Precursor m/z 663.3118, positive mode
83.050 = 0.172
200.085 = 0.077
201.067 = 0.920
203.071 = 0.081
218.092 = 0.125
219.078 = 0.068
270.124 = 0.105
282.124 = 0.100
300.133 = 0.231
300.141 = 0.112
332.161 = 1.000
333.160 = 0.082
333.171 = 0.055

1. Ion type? [2M+H]+
2. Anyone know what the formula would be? C17H21N3O4
3. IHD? 9
4. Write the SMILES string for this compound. c1cc(OC)ccc1-c1cc(C(=O)NC2COCCC2OC)[nH]n1
5. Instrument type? Bruker timsTOF Pro 2
6. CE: stepped 20/40/60 eV
7. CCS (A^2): 286.1
